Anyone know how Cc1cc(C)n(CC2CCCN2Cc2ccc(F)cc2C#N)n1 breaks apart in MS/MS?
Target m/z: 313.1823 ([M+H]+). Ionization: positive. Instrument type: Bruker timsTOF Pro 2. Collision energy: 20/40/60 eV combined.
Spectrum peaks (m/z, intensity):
107.0294,12 C7H4F+
134.0406,100 C8H5FN+
163.0672,2 C9H8FN2+
217.1145,69 C13H14FN2+
313.1830,17 C18H22FN4+
Collision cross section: 168.5
